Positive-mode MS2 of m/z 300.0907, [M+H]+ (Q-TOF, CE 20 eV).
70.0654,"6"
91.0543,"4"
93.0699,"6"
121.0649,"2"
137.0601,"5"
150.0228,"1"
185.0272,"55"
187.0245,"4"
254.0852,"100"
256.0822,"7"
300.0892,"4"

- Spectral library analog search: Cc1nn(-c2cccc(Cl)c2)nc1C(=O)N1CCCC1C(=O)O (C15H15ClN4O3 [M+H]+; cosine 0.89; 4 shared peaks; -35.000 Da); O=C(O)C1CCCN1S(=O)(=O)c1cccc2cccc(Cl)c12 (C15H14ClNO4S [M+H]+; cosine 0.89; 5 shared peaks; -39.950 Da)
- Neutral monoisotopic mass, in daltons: 299.0827
- Possible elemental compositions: C14H13N5OS (-2.2 ppm), C13H17NO5S (+2.3 ppm), C11H20ClFNO3P (-6.4 ppm), C12H20Cl2FNO2 (-7.0 ppm); 37 CHNOPSFCl formulas within 10 ppm
- What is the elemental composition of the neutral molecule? C13H17NO5S
- MS2 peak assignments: 254.0852 C12H16NO3S+; 185.0272 C8H9O3S+; 70.0654 C4H8N+
- Diagnostic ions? 70.0654 = pyrrolinium (proline/pyrrolidine immonium)
- Translate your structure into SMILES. COc1ccc(C)cc1S(=O)(=O)N1CCCC1C(=O)O
- Give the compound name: (2S)-1-(2-methoxy-5-methylbenzenesulfonyl)pyrrolidine-2-carboxylic acid
